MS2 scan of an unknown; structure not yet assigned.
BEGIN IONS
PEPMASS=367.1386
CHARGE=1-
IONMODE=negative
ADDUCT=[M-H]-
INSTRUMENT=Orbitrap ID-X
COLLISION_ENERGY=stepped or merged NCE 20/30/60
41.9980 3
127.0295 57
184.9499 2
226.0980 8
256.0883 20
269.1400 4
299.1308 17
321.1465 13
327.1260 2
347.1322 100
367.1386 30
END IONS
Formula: C17H19F3N4O2
Smiles: CN1CC=C(CNC(=O)c2ccc3c(c2)[nH]c(=O)n3CC(F)(F)F)CC1
